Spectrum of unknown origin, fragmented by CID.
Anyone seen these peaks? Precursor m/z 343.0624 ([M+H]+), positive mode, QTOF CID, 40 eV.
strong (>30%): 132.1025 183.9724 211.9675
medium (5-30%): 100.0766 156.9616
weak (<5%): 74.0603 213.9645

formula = C15H16Cl2N2O3
groups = amide, methoxy, benzene ring, indole, morpholine, aryl chloride
smiles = COCC1CN(C(=O)c2[nH]c3ccc(Cl)cc3c2Cl)CCO1
